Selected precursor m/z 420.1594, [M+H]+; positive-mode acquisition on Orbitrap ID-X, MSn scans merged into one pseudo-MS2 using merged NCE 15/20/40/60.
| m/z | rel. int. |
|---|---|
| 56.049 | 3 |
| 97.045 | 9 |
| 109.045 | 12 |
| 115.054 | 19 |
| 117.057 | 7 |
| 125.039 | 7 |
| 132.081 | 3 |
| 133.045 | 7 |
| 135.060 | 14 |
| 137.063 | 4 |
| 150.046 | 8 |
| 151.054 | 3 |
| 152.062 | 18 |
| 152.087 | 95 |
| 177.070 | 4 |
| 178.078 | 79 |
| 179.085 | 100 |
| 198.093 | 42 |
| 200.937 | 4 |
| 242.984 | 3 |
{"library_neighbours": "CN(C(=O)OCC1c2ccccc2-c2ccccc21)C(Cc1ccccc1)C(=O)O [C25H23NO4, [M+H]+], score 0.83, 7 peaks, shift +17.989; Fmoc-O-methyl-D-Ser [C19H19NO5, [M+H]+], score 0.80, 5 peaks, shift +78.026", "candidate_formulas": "C19H31FNO2PS2 (+0.8 ppm), C11H26ClN7O8 (-2.4 ppm), C25H22FNO4 (-2.8 ppm), C13H28ClF2N7S2 (+4.1 ppm); 74 CHNOPSFCl formulas within 5 ppm", "formula": "C25H22FNO4", "precursor_ion": "C25H23FNO4+", "diagnostic_ions": "109.045 = fluorobenzyl", "groups": "carboxylic acid; carbamate; benzene ring; aryl fluoride", "smiles": "CC(Cc1ccccc1F)(NC(=O)OCC1c2ccccc2-c2ccccc21)C(=O)O"}
